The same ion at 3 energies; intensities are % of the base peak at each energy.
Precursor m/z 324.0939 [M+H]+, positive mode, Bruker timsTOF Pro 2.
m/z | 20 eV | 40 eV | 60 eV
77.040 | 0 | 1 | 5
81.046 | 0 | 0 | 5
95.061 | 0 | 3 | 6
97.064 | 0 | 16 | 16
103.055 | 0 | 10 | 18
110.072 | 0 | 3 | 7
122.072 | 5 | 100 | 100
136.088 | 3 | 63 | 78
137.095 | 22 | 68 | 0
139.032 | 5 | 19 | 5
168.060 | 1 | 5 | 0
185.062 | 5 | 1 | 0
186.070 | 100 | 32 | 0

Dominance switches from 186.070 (C7H12N3OS+) to 122.072 (C6H8N3+) across the collision energy range.
fragments	186.070 C7H12N3OS+; 139.032 C8H8Cl+; 136.088 C7H10N3+; 122.072 C6H8N3+; 103.055 C8H7+
formula	C15H18ClN3OS
name	3-{[1-(4-chlorophenyl)ethanesulfinyl]methyl}-4-cyclopropyl-5-methyl-4H-1,2,4-triazole
smiles	c1cc(Cl)ccc1C(C)S(=O)Cc1nnc(C)n1C1CC1
